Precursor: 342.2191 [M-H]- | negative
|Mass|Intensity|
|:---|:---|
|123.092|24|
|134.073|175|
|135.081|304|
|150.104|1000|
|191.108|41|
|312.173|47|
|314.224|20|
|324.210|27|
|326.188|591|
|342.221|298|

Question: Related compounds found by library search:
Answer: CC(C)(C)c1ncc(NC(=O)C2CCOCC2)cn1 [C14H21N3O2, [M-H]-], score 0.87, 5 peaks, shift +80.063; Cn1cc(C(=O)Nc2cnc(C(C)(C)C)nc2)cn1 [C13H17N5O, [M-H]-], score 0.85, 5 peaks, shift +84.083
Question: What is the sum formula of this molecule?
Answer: C20H29N3O2
Question: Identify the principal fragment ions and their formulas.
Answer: 326.188 C19H24N3O2-, 312.173 C18H22N3O2-, 191.108 C12H15O2-, 150.104 C8H12N3-, 135.081 C9H11O-, 134.073 C7H8N3-
Question: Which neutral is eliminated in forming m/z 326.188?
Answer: CH4
Question: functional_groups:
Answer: amide, alcohol, pyrimidine
Question: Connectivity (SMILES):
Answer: CC(C)(C)c1ncc(NC(=O)CC23CC4CC(CC(O)(C4)C2)C3)cn1
Question: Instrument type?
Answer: Bruker timsTOF Pro 2
Question: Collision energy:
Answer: 60 eV
Question: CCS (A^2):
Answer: 196.8
